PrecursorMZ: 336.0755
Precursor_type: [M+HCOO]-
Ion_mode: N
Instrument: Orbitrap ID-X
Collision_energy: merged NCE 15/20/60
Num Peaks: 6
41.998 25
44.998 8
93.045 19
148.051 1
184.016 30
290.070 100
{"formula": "C14H14ClN3O2", "smiles": "COc1cc(Cl)ccc1C(=O)N1CCc2nc[nH]c2C1", "name": "5-(4-CHLORO-2-METHOXYBENZOYL)-4,5,6,7-TETRAHYDRO-1H-IMIDAZO[4,5-C]PYRIDINE"}
